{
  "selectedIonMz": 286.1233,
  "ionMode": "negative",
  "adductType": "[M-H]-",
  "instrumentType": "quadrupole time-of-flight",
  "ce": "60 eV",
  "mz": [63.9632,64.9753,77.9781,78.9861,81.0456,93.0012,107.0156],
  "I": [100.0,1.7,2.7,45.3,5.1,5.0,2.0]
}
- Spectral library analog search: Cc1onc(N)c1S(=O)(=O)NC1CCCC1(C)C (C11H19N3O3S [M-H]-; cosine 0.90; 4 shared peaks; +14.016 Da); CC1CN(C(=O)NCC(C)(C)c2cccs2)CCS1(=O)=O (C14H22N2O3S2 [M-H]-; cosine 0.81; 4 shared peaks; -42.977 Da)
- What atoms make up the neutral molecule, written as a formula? C12H21N3O3S
- how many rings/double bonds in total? 4
- Structure, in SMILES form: CCn1nc(C)cc1C(=O)NC(C)CS(=O)(=O)CC
